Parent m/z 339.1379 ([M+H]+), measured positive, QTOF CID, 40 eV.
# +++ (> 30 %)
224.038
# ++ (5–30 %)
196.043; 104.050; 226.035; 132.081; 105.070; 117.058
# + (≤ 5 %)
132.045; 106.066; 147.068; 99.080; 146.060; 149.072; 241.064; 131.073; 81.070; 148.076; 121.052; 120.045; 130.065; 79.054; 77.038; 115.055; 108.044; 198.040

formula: C16H22N2O4S
smiles: C1CCOC1C(C)NC(=O)c1cccc(N2CCCS2(=O)=O)c1
